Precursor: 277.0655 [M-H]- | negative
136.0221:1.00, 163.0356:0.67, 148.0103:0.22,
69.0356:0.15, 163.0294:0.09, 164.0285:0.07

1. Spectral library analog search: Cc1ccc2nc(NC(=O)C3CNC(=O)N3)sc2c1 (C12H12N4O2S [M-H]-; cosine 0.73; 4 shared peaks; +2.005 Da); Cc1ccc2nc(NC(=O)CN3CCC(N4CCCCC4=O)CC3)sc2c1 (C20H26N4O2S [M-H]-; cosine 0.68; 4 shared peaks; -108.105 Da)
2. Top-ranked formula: C13H14N2O3S
3. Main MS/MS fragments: 148.0103 C7H4N2S-; 136.0221 C7H6NS-; 69.0356 C4H5O-
4. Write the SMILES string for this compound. c1cc2nc(NC(=O)CCCC(=O)O)sc2cc1C
5. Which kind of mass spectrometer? Bruker timsTOF Pro 2
6. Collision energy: 60 eV
7. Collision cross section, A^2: 164.9
